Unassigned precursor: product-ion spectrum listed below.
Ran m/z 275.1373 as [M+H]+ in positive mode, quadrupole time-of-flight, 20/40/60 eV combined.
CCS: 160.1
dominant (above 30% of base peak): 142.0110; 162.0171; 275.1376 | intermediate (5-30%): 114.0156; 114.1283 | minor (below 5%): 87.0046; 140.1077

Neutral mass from [M+H]+: 275.1373 - 1.0073 = 274.1300 Da.
formula_candidates=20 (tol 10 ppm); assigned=C13H17F3N2O; error=+2.6 ppm; rdbe=5
Candidate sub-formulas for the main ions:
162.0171 C6H3F3NO+, loss of C7H15N
142.0110 C6H2F2NO+, loss of C7H16FN
114.1283 C7H16N+, loss of C6H2F3NO
Taken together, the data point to 3-methyl-1-[5-(trifluoromethyl)-1H-pyrrole-3-carbonyl]azepane (C13H17F3N2O; CC1CCCCN(C(=O)c2c[nH]c(C(F)(F)F)c2)C1).
